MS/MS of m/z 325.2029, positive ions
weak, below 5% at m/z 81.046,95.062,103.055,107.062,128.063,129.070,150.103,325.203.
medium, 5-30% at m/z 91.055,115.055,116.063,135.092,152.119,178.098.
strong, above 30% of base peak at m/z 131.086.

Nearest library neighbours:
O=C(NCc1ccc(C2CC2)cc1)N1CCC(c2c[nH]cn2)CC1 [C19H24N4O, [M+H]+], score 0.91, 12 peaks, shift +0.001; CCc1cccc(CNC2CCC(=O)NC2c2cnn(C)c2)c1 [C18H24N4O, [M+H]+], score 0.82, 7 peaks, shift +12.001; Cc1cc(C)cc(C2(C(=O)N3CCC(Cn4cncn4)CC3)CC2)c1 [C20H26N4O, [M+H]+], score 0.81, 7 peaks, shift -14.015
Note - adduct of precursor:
[M+H]+
Anyone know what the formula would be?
C19H24N4O
Formula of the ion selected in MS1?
C19H25N4O+
Peak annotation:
178.098 C9H12N3O+, 131.086 C10H11+, 91.055 C7H7+
Characteristic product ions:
91.055 = benzyl/tropylium
Structure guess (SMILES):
O=C(NCc1ccc(C2CC2)cc1)N1CCC(c2ccn[nH]2)CC1
MS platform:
Bruker timsTOF Pro 2
Which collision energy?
20/40/60 eV combined
Collision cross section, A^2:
171.7
